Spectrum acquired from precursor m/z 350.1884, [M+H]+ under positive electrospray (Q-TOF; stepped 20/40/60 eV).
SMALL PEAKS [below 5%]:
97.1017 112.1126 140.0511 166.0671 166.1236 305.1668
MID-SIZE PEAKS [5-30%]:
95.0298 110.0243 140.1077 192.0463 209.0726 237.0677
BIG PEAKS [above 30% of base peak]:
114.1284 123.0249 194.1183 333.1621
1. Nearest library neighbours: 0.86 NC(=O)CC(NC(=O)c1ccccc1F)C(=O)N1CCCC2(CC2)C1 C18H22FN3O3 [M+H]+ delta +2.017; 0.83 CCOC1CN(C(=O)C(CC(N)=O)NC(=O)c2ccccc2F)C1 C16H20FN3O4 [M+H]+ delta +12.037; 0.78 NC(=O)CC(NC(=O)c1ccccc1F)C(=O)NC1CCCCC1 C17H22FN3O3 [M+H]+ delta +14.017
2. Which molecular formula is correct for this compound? C18H24FN3O3
3. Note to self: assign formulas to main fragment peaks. 333.1621 C18H22FN2O3+, 237.0677 C11H10FN2O3+, 209.0726 C10H10FN2O2+, 123.0249 C7H4FO+, 114.1284 C7H16N+
4. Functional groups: amide, benzene ring, aryl fluoride
5. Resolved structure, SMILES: CC1CCCN(C(=O)C(CC(N)=O)NC(=O)c2ccccc2F)CC1
